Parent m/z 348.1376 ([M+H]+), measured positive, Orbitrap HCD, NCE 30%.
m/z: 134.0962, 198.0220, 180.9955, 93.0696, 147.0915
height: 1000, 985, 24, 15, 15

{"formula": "C17H21N3O3S", "fragments": "198.0220 C8H8NO3S+, 134.0962 C9H12N+", "smiles": "Cc1c(C(=O)N2CCCC2c2cccn2C)cccc1S(N)(=O)=O"}
